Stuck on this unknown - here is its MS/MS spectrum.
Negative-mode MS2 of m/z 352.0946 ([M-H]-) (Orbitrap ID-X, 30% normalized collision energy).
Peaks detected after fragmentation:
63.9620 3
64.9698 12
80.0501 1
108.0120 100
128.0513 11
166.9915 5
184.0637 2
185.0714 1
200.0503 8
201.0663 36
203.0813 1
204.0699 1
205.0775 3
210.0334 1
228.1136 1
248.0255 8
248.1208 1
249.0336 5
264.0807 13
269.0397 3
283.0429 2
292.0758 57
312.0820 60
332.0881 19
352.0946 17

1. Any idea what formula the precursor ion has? C13H17F3N3O3S-
2. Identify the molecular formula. C13H18F3N3O3S
3. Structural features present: amide, sulfonamide, pyridine, trifluoromethyl
4. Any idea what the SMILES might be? CCC(CC(F)(F)F)C(=O)Nc1ccc(S(=O)(=O)N(C)C)cn1
